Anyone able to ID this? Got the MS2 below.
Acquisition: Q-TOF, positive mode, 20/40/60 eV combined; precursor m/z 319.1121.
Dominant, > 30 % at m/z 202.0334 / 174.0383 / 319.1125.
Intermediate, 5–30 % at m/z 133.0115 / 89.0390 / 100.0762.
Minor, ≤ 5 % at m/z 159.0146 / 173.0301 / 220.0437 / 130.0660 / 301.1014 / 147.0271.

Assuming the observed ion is [M+H]+, M is 319.1121 - 1.0073 = 318.1048 Da.
The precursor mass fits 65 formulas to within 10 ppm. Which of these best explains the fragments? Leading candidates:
C10H17F3N2O6 +3.0 ppm, 94%
C16H18N2O3S +3.2 ppm, 100%
C14H15FN6S -4.6 ppm, 53%
Preferred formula C16H18N2O3S -- +3.2 ppm, RDBE 9, strongest fragment support.
Assigned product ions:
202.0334 C11H8NOS+, loss of C5H11NO2
174.0383 C10H8NS+, loss of C6H11NO3
173.0301 C10H7NS+, loss of C6H12NO3
159.0146 C9H5NS+, loss of C7H14NO3
100.0762 C5H10NO+, loss of C11H9NO2S
89.0390 C7H5+, loss of C9H14N2O3S
The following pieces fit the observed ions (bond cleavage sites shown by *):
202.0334 *C(=O)c1cccc(-c2csc(C)n2)c1
174.0383 *c1cccc(-c2csc(C)n2)c1
173.0301 *c1cccc(-c2csc(C)n2)c1
159.0146 *c1cccc(-c2csc(*)n2)c1
The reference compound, Cc1nc(-c2cccc(C(=O)N3CC(O)CC3CO)c2)cs1, has the formula C16H18N2O3S.
